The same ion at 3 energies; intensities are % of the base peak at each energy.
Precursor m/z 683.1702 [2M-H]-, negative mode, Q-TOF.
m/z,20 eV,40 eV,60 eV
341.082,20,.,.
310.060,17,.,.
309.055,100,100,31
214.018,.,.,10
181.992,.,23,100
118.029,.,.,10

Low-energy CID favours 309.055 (C13H13N2O5S-), whereas high-energy CID favours 181.992 (C7H4NO3S-).
What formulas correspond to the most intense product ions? 341.082 C14H17N2O6S-, 309.055 C13H13N2O5S-, 181.992 C7H4NO3S-. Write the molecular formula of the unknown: C14H18N2O6S. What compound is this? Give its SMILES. C(=O)(Nc1ccc(S(=O)(=O)N2CCCCC2C(=O)O)cc1)OC.
